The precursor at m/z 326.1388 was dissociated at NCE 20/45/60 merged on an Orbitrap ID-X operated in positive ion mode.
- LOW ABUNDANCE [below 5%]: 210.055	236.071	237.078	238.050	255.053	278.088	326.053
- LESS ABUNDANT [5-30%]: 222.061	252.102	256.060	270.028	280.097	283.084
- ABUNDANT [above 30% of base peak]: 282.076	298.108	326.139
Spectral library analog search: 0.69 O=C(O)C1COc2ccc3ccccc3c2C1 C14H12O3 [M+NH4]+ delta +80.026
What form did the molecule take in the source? [M+H]+
Formula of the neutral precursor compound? C19H19NO4
Give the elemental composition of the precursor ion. C19H20NO4+
Top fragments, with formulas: 298.108 C17H16NO4+; 282.076 C16H12NO4+; 252.102 C16H14NO2+
Which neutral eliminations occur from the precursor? C2H4 (ethylene) to 298.108
List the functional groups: ester, benzene ring, pyridine
Resolved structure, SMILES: CCOC(=O)c1cc2c(=O)c3cc(C(C)C)ccc3oc2nc1C
